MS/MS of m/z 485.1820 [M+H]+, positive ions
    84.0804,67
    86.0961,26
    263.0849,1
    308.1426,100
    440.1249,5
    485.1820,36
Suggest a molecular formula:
C22H27F3N4O3S
What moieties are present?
amide; tertiary amine; thioether; benzene ring; pyrimidine; trifluoromethyl
Annotation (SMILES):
CN(C)CCCn1c2c(c(SCC(=O)Nc3ccc(OC(F)(F)F)cc3)nc1=O)CCCC2
MS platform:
Orbitrap ID-X
Which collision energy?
NCE 20%
